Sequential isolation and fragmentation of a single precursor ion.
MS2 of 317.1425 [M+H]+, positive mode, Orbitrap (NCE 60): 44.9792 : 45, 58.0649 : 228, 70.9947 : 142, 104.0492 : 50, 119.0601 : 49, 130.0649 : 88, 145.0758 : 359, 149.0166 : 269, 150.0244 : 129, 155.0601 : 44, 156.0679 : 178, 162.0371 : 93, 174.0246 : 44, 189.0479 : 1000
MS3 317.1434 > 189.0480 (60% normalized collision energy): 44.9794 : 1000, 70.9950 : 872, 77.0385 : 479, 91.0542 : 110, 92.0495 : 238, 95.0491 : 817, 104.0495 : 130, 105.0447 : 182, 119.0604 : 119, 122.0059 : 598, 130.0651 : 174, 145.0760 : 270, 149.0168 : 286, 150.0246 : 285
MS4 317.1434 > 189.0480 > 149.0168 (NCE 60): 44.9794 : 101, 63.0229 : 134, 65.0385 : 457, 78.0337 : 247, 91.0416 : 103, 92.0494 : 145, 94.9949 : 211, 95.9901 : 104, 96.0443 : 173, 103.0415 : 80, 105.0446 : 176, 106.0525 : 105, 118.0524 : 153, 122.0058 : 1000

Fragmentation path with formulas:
C16H21N4OS+ -(C6H12N2O)-> C10H9N2S+ -(C3H4)-> C7H5N2S+
1. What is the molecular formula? C16H20N4OS
2. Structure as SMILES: CN1CCC(N(C)Cc2csc(Nc3ccccc3)n2)C1=O
